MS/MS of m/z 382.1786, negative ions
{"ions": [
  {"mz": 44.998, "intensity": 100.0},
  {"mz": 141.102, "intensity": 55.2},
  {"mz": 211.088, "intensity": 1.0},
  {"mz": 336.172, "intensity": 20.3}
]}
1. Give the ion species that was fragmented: [M+HCOO]-
2. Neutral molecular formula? C17H24FN3O3
3. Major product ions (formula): 336.172 C17H23FN3O3-
4. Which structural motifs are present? amide, urea, benzene ring, piperidine, aryl fluoride
5. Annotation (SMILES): CCOc1ccc(CNC(=O)N2CCCC(C(=O)NC)C2)cc1F
6. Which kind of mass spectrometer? Orbitrap ID-X
7. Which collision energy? NCE 20%
